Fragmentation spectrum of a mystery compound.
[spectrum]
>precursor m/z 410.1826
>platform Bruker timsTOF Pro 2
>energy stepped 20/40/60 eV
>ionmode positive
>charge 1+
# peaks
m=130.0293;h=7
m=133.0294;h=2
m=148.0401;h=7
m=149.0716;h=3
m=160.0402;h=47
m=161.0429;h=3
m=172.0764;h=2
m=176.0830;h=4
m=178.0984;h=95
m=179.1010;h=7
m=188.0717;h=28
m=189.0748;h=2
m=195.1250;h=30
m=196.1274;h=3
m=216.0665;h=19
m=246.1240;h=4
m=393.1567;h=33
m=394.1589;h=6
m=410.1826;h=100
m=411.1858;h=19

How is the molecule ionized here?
[M+H]+
Monoisotopic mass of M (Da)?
409.1750
Elemental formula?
C21H23N5O4
DBE:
13
Canonical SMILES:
C1CC(c2cc(C(N)=O)[nH]n2)CN(C(=O)CCCN2C(=O)c3ccccc3C2=O)C1
